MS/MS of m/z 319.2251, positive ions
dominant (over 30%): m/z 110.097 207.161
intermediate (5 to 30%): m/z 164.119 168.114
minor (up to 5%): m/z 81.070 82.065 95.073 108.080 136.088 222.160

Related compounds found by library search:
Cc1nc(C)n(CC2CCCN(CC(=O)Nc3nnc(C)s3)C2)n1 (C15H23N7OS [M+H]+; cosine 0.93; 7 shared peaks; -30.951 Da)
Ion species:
[M+H]+
So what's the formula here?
C16H26N6O
Major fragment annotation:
207.161 C11H19N4+; 168.114 C8H14N3O+; 164.119 C9H14N3+; 110.097 C7H12N+
Tentative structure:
Cc1nc(C)n(CC2CCCN(Cc3nnc(C(C)C)o3)C2)n1
Any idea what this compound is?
3-[(3,5-dimethyl-1H-1,2,4-triazol-1-yl)methyl]-1-{[5-(propan-2-yl)-1,3,4-oxadiazol-2-yl]methyl}piperidine
Which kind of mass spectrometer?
Bruker timsTOF Pro 2
Which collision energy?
40 eV
Collision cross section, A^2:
173.7
